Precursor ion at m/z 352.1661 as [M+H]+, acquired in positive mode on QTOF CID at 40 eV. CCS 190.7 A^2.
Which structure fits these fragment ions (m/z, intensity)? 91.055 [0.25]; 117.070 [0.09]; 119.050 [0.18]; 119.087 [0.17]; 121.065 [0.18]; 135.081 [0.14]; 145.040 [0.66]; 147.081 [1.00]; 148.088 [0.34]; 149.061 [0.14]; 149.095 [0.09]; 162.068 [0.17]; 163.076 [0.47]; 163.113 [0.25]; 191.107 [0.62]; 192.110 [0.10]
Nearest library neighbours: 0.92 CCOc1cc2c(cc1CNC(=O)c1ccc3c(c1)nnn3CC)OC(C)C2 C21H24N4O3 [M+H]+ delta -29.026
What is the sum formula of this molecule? C20H21N3O3
Annotate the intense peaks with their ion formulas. 191.107 C12H15O2+, 163.113 C11H15O+, 163.076 C10H11O2+, 147.081 C10H11O+, 145.040 C8H5N2O+
Give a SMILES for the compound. CCOc1cc2c(cc1CNC(=O)c1ccc3[nH]cnc3c1)OC(C)C2
